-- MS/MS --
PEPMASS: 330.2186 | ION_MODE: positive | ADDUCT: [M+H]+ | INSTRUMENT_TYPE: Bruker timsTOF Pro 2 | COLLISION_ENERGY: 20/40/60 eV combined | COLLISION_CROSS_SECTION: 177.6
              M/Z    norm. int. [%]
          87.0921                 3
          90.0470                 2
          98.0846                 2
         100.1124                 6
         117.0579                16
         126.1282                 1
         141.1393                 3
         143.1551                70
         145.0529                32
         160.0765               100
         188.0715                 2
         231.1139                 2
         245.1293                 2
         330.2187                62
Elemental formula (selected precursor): C19H28N3O2+. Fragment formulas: 160.0765 C10H10NO+, 145.0529 C9H7NO+, 143.1551 C8H19N2+, 117.0579 C8H7N+, 100.1124 C6H14N+. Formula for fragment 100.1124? C6H14N+. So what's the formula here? C19H27N3O2. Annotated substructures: amide; methoxy; tertiary amine; benzene ring; indole; piperazine. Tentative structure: COc1ccc2[nH]cc(CC(=O)N3CCN(C)CC3C(C)C)c2c1.
